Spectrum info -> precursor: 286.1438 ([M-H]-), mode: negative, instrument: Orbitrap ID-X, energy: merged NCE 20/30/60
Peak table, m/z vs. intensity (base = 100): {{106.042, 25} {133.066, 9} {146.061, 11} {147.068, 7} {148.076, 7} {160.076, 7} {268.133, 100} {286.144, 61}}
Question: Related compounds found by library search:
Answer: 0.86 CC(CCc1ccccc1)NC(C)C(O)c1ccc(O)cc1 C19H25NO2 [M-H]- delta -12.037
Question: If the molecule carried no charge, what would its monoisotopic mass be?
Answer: 287.1521
Question: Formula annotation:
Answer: C17H21NO3
Question: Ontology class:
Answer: Benzenoids > Benzene and substituted derivatives > Phenethylamines
Question: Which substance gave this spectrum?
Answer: ritodrine
Question: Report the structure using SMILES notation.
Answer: c1cc(C(O)C(C)NCCc2ccc(O)cc2)ccc1O
